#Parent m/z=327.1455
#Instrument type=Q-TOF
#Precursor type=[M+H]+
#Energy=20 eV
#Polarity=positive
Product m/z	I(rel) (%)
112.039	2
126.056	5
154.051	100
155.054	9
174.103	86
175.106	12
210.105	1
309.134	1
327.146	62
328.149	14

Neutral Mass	326.1379
Formula	C17H18N4O3
Fragments	174.103 C10H12N3+, 154.051 C7H8NO3+, 126.056 C6H8NO2+
Groups	amide; imide; benzene ring; pyrazole
Smiles	Cc1ccnn1-c1cccc(NC(=O)CCN2C(=O)CCC2=O)c1
